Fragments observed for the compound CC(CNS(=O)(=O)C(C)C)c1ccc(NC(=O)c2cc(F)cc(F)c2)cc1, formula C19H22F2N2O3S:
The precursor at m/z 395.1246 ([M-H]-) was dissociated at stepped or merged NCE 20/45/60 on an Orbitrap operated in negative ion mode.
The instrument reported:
# s [> 30 %]
395.123 122.028 79.981
# m [5–30 %]
258.073 146.061 113.020 93.014 78.973 61.970
